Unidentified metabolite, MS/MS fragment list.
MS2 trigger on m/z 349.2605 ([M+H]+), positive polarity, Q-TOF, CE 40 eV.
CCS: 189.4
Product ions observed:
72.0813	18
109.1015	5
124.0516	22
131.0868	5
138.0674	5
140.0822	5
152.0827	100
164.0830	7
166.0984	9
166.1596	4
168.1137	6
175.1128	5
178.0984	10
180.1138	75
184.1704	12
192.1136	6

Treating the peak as [M+H]+ leaves a neutral of 349.2605 - 1.0073 = 348.2532 Da.
Within 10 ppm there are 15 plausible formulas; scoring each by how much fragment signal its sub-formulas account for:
C19H32N4O2 +2.0 ppm, 100%
C17H31F3N4 +9.0 ppm, 97%
C15H28N10 +9.7 ppm, 92%
The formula C19H32N4O2 best accounts for the observed fragments, at +2.0 ppm and RDBE 6.
Working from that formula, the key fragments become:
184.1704 C11H22NO+, loss of C8H11N3O
180.1138 C9H14N3O+, loss of C10H19NO
178.0984 C9H12N3O+, loss of C10H21NO
166.0984 C8H12N3O+, loss of C11H21NO
152.0827 C7H10N3O+, loss of C12H23NO
124.0516 C5H6N3O+, loss of C14H27NO
72.0813 C4H10N+, loss of C15H23N3O2
Result: 1-cyclohexyl-2-[4-(4-ethoxypyrimidin-2-yl)-1,4-diazepan-1-yl]ethan-1-ol | C19H32N4O2 | CCOc1ccnc(N2CCCN(CC(O)C3CCCCC3)CC2)n1
